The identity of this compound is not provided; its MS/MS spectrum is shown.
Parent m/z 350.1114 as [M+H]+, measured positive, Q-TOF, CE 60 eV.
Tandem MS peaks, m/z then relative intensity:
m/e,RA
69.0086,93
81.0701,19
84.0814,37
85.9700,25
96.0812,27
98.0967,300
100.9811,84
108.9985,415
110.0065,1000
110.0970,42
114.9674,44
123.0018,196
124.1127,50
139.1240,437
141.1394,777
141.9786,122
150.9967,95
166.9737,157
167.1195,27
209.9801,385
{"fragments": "209.9801 C7H4N3OS2+; 166.9737 C6H3N2S2+; 141.1394 C8H17N2+; 139.1240 C8H15N2+; 98.0967 C6H12N+", "formula": "C15H19N5OS2", "smiles": "n1nc(NC(=O)N2CCN3CCCCC3C2)sc1-c1ccsc1"}
